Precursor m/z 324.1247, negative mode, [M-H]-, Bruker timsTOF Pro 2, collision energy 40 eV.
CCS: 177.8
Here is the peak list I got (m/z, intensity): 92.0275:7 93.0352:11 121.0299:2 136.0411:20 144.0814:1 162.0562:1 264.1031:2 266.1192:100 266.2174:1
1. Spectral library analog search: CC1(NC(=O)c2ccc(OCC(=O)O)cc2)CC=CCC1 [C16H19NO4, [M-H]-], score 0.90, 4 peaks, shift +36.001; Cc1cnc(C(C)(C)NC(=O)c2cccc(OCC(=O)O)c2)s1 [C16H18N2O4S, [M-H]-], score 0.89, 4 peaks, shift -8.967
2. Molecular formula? C19H19NO4
3. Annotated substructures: carboxylic acid; amide; benzene ring
4. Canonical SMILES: CC1Cc2ccccc2CN1C(=O)c1cccc(OCC(=O)O)c1
